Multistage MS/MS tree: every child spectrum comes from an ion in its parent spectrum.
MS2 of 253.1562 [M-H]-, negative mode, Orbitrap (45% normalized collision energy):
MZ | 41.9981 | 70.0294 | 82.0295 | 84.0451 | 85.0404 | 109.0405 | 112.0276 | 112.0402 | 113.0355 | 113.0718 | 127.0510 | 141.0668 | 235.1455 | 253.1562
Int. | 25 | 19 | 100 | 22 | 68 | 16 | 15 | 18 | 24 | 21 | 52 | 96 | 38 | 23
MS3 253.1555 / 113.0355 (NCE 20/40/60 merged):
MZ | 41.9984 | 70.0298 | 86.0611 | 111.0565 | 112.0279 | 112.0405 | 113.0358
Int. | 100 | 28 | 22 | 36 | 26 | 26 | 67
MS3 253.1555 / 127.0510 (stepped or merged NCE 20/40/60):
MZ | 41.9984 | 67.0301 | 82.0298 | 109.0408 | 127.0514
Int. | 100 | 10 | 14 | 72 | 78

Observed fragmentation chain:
C13H21N2O3-, minus C9H16O gives C4H5N2O2-
C13H21N2O3-, minus C8H14O gives C5H7N2O2-
- Give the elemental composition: C13H22N2O3
- Compound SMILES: CC1CCCC(O)(CNC(=O)C2CCC(=O)N2)C1
